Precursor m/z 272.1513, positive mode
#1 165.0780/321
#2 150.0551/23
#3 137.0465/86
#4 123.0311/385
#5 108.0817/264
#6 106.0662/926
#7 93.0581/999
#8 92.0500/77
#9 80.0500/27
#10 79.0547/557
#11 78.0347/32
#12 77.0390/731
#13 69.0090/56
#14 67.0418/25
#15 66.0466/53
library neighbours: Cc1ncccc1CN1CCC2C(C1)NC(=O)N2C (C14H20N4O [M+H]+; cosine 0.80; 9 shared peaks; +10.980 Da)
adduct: [M+H]+
neutral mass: 271.1433
formula: C14H17N5O
precursor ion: C14H18N5O+
smiles: CCc1ccnc(C(=O)Nc2nnc3n2CCCC3)c1
name: 4-ethyl-N-{5H,6H,7H,8H-[1,2,4]triazolo[4,3-a]pyridin-3-yl}pyridine-2-carboxamide
instrument: Bruker timsTOF Pro 2
collision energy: 60 eV
ccs: 164.3
